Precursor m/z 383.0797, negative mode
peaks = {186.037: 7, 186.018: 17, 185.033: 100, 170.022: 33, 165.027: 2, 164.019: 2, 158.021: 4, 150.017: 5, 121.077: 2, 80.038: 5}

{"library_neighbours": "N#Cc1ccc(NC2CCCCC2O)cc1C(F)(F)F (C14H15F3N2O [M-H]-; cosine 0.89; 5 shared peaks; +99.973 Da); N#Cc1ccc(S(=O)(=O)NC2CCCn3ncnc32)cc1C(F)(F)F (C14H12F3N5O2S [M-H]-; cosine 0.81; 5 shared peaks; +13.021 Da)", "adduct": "[M-H]-", "candidate_formulas": "C16H15F3N4O2S (+0.5 ppm), C9H22ClFN4O7S (-3.1 ppm), C12H15F3N4O7 (-6.0 ppm), C8H20ClF3N8S2 (-6.0 ppm), C13H25ClF3O3PS (-8.6 ppm); 184 CHNOPSFCl formulas within 10 ppm", "formula": "C16H15F3N4O2S", "fragments": "170.022 C8H3F3N-, 150.017 C8H2F2N-, 80.038 C4H4N2-", "groups": "nitrile; sulfonamide; benzene ring; imidazole; trifluoromethyl", "smiles": "N#Cc1ccc(S(=O)(=O)NCC2CCn3ccnc3C2)cc1C(F)(F)F", "name": "4-cyano-N-({5H,6H,7H,8H-imidazo[1,2-a]pyridin-7-yl}methyl)-3-(trifluoromethyl)benzene-1-sulfonamide", "instrument": "Bruker timsTOF Pro 2", "collision_energy": "60 eV", "ccs": "184.7"}
